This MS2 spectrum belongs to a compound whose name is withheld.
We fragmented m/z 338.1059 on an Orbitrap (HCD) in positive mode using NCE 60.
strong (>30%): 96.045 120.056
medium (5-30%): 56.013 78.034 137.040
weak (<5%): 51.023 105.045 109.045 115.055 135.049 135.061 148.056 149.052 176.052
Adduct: [M+H]+. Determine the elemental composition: C17H12FN5O2. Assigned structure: Cc1ccc(-c2nnc(Cc3nc(-c4ccccn4)no3)o2)cc1F.
